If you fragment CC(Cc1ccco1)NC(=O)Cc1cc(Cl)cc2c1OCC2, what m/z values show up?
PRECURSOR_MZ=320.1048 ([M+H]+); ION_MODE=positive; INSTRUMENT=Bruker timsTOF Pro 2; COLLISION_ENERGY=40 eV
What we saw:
mass | abundance
----- | -----
77.0400 | 3
79.0555 | 13
81.0347 | 10
81.0713 | 37
103.0553 | 2
109.0658 | 50
139.0316 | 10
167.0263 | 100
